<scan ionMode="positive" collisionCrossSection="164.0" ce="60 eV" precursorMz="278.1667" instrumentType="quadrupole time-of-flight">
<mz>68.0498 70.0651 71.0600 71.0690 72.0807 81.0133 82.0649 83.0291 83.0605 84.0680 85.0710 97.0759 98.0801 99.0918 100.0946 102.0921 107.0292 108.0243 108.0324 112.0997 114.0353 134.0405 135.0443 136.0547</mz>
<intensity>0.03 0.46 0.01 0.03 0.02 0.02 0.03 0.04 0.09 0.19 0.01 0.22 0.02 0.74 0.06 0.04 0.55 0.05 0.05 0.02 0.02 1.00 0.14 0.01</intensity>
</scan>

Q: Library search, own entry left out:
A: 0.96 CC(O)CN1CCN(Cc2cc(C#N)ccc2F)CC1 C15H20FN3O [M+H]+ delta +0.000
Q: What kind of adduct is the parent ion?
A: [M+H]+
Q: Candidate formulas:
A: C15H20FN3O (+1.4 ppm), C13H25FNO2P (-4.6 ppm), C18H19N3 (+5.5 ppm), C10H20F5N3 (+6.1 ppm), C8H17F2N9 (+6.9 ppm); 10 CHNOPSFCl formulas within 10 ppm
Q: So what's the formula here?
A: C15H20FN3O
Q: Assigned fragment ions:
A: 134.0405 C8H5FN+; 107.0292 C7H4F+; 102.0921 C5H12NO+; 99.0918 C5H11N2+; 97.0759 C5H9N2+; 84.0680 C4H8N2+; 83.0605 C4H7N2+; 70.0651 C4H8N+
Q: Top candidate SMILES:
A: C(COC)N1CCN(Cc2ccc(F)cc2C#N)CC1
